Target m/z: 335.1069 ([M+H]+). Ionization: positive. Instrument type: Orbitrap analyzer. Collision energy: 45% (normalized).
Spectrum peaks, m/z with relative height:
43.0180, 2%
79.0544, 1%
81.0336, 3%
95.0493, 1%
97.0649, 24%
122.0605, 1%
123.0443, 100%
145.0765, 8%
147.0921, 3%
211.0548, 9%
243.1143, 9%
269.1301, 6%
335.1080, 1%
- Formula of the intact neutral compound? C16H18N2O4S
- Write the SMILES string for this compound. c1(C)cc(C(=O)Nc2ccc(N3CCCS3(=O)=O)cc2)c(C)o1
